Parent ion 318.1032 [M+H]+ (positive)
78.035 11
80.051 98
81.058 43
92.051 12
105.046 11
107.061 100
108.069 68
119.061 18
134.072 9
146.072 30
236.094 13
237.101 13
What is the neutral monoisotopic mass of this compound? 317.0946
Composition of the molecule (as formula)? C14H15N5O2S
Report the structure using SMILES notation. c12ncc(S(=O)(=O)Nc3ccc(C)cn3)cc1c(C)nn2C
Which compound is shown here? 1,3-dimethyl-N-(5-methylpyridin-2-yl)-1H-pyrazolo[3,4-b]pyridine-5-sulfonamide
Instrument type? Bruker timsTOF Pro 2
Which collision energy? 60 eV
Collision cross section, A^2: 176.8
